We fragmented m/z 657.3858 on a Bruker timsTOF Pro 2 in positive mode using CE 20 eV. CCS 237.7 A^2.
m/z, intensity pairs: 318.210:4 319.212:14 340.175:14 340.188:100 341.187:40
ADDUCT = [2M+Na]+
FORMULA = C19H27NO3
